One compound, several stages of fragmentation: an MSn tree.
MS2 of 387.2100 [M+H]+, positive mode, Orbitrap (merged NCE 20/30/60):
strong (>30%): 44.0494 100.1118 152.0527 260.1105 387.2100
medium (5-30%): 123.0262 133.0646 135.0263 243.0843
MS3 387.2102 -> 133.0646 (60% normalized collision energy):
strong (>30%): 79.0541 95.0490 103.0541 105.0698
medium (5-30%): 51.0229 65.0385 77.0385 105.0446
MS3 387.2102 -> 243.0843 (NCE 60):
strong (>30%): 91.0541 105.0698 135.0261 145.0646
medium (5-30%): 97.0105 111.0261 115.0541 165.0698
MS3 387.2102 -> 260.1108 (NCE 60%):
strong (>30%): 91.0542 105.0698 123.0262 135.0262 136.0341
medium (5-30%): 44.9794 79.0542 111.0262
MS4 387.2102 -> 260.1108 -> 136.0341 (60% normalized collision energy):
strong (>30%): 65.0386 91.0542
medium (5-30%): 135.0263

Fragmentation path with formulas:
C22H31N2O2S+ -(C13H22N2OS)-> C9H9O+
C22H31N2O2S+ -(C7H16N2O)-> C15H15OS+
C22H31N2O2S+ -(C7H13NO)-> C15H18NOS+ -(C7H10NO)-> C8H8S+
Molecular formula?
C22H30N2O2S
Which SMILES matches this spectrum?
CCC(C)CNCC(=O)N1CCc2sccc2C1COc1cccc(C)c1
Molecule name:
RU-SKI 43
